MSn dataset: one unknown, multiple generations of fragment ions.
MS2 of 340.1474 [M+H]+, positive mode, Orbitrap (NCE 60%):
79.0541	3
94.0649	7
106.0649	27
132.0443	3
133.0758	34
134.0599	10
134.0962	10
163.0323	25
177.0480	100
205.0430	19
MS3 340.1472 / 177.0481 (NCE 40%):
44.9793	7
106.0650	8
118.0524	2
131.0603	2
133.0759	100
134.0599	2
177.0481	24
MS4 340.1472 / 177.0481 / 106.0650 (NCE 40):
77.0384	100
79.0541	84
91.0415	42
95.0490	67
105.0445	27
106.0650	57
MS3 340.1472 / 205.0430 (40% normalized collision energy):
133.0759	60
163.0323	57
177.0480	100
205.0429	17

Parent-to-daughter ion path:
C19H22N3OS+, minus C10H13NO gives C9H9N2S+, minus C2HNS gives C7H8N+
C19H22N3OS+, minus C9H13N gives C10H9N2OS+
Which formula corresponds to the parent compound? C19H21N3OS
In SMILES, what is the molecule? Cc1cccc2[nH]c(SCC(=O)N(c3ccccc3)C(C)C)nc12
